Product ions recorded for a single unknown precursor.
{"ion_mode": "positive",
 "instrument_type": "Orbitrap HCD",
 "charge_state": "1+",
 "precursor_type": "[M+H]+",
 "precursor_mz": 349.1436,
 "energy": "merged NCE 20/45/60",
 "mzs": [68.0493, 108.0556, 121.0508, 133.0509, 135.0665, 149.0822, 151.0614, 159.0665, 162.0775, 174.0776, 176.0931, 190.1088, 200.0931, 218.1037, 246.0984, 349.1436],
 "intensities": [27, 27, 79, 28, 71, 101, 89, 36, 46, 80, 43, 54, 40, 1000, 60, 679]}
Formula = C15H20N6O2S
Smiles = Cc1nnc2c(N3CCOC(C(=O)N4CCSCC4)C3)nccn12
